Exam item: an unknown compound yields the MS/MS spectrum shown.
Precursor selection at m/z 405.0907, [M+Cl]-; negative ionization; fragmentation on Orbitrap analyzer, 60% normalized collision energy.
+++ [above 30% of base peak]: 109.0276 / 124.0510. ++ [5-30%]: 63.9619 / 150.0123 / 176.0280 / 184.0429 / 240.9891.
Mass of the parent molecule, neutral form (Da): 370.1212
Which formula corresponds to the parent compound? C17H18N6O2S
Groups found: amide; methoxy; piperidine; thiophene; pyrimidine
Best-matching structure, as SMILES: COc1cc(NC(=O)C2CCCN(c3ncnc4sccc34)C2)ncn1
